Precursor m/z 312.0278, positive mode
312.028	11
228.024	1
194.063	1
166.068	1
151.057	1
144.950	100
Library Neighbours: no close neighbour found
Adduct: [M+H]+
Neutral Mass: 311.0205
Formula: C14H14ClNOS2
Groups: amide, piperidine, thiophene, aryl chloride
Smiles: s1c(Cl)ccc1C(=O)N1CCC(c2ccsc2)CC1
Instrument: Orbitrap ID-X
Collision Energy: NCE 30%
